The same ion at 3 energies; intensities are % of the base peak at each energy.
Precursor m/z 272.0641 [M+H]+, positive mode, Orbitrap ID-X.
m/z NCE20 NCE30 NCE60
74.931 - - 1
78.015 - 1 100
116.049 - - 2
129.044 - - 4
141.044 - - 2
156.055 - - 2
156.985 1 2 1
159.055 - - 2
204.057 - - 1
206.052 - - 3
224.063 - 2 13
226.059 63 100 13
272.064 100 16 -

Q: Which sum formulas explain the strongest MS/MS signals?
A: 226.059 C10H7F3N3+; 224.063 C10H8F2N3O+
Q: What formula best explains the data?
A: C11H8F3N3O2
Q: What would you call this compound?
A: 2-{[2-(trifluoromethyl)quinazolin-4-yl]amino}acetic acid
Q: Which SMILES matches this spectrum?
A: O=C(O)CNc1nc(C(F)(F)F)nc2ccccc12
